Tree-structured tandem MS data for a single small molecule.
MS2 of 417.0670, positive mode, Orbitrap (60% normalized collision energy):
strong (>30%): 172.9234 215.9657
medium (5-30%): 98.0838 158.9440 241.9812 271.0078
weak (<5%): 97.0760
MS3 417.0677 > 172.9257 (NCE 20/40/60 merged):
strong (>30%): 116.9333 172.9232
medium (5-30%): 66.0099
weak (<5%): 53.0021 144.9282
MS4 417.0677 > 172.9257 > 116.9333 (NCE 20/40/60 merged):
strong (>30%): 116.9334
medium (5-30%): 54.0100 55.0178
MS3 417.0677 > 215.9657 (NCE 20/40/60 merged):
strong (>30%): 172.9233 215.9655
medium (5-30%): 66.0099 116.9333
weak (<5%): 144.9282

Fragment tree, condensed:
C17H18BrN6O2+ -(C10H11N5)-> C7H7BrNO2+
Q: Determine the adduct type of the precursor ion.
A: [M+H]+
Q: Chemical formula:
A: C17H17BrN6O2
Q: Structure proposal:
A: O=C(c1ccc(Br)o1)N1CCN(Cc2nnnn2-c2ccccc2)CC1
